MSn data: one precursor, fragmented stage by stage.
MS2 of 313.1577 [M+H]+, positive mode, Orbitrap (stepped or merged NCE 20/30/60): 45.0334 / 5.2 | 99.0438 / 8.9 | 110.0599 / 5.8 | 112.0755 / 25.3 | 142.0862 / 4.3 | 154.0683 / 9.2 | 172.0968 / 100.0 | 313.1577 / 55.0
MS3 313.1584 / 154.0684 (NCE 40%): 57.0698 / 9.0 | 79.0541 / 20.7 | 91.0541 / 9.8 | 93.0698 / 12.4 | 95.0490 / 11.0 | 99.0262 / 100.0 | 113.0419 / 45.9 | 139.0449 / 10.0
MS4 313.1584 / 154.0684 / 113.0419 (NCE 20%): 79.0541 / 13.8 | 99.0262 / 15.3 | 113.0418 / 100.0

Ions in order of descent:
C15H25N2O3S+, minus C7H13NO3 gives C8H12NS+, minus C2H3N gives C6H9S+
Deduce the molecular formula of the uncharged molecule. C15H24N2O3S
Give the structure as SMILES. COC1(C(=O)O)CCN(Cc2nc(C(C)(C)C)cs2)CC1
